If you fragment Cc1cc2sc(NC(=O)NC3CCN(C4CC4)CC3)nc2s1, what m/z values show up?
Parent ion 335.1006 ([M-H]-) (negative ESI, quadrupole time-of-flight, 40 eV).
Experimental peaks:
strong (over 30%): 141.9795 168.9899
medium (5 to 30%): 83.9912 114.9684 126.9671 135.0024
Ion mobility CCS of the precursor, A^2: 191.3
